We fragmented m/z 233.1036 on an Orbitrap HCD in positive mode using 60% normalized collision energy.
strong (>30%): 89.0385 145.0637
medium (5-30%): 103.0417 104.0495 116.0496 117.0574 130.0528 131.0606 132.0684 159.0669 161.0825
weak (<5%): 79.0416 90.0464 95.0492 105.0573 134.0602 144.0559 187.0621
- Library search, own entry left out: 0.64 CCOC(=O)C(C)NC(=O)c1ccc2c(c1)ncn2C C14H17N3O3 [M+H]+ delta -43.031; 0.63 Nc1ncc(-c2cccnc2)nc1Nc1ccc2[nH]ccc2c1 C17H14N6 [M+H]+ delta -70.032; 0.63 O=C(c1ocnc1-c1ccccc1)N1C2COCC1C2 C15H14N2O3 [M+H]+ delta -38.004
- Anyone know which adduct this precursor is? [M+H]+
- Enter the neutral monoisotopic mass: 232.0960
- Formulas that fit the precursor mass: C11H12N4O2 (+1.3 ppm), C6H15F3N4S (-2.7 ppm), C6H13ClN8 (+5.0 ppm); 6 CHNOPSFCl formulas within 5 ppm
- Identify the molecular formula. C11H12N4O2
- Rings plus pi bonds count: 8
- Class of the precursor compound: Organoheterocyclic compounds > Diazanaphthalenes > Benzodiazines
- Substructure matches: carbamate; benzene ring
- Structure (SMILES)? CCOC(=O)NNc1nncc2ccccc12
- What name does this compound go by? todralazine
